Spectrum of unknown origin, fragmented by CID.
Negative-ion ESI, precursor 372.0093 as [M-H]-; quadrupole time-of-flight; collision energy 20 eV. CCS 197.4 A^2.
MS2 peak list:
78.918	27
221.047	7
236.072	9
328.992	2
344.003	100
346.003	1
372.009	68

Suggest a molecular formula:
C15H12BrN5O2
Structure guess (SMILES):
c1(Br)cc(OC)ccc1C(=O)Nc1cccc(-c2nnn[nH]2)c1
